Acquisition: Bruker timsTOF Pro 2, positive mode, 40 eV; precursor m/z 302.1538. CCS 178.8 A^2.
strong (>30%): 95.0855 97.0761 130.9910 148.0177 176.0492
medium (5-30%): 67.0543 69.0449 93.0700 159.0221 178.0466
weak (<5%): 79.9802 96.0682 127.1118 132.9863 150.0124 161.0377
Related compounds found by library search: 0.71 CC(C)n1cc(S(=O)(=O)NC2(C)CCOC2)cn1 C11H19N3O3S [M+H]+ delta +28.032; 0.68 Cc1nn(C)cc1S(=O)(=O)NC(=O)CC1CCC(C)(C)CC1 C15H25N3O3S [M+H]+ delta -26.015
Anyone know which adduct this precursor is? [M+H]+
Neutral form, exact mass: 301.1460
Formula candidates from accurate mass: C13H23N3O3S (+1.7 ppm), C10H24FN3O4S (-2.1 ppm), C11H25F2N3S2 (+2.4 ppm), C8H24ClN7OS (+4.5 ppm), C13H20FN3O4 (+9.1 ppm); 28 CHNOPSFCl formulas within 10 ppm
Empirical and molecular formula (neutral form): C13H23N3O3S
What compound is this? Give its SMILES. CCn1cc(S(=O)(=O)NC2CC(C)(OC)C2(C)C)cn1
Structure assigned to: 1-ethyl-N-(3-methoxy-2,2,3-trimethylcyclobutyl)-1H-pyrazole-4-sulfonamide
